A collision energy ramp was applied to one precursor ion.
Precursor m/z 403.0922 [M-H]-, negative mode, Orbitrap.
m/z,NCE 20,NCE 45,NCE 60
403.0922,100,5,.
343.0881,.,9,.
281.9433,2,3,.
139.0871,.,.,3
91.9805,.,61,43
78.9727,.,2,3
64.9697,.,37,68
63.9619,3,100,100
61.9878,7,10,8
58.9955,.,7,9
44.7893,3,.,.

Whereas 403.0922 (C17H24ClN2O3S2-) is the most intense fragment under gentle conditions, 63.9619 (O2S-) prevails under harsh ones.
Which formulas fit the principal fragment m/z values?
91.9805 CH2NO2S-, 64.9697 HO2S-, 63.9619 O2S-
What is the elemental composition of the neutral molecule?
C17H25ClN2O3S2
Suggested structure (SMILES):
O=S(=O)(Cc1ccccc1Cl)NCC1(N2CCSCC2)CCOCC1
